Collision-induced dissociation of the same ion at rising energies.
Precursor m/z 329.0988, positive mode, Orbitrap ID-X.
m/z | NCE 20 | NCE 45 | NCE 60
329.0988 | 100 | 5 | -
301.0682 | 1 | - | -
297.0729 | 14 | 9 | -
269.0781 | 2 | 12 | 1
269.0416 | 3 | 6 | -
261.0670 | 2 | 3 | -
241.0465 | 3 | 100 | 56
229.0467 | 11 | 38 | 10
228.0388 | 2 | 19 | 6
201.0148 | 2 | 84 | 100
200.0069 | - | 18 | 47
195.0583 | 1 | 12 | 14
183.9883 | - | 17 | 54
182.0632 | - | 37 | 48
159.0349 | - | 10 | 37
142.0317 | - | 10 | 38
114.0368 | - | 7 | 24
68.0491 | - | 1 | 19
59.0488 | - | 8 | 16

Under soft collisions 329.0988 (C14H21N2O3S2+) leads; under hard collisions 201.0148 (C7H9N2OS2+) leads.
ADDUCT: [M+H]+
FRAGMENTS: 297.0729 C13H17N2O2S2+, 269.0781 C12H17N2OS2+, 241.0465 C10H13N2OS2+, 229.0467 C9H13N2OS2+, 228.0388 C9H12N2OS2+, 201.0148 C7H9N2OS2+, 200.0069 C7H8N2OS2+, 195.0583 C9H11N2OS+
FORMULA: C14H20N2O3S2
SMILES: CCC(Sc1nc2c(c(=O)n1CC)SC(C)C2)C(=O)OC
